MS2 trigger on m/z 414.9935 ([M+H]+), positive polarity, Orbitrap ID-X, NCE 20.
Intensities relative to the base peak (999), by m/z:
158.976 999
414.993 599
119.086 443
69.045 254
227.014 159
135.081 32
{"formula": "C18H14Cl4N2O", "smiles": "Clc1ccc(C(Cn2ccnc2)OCc2c(Cl)cccc2Cl)c(Cl)c1", "name": "Isoconazole"}
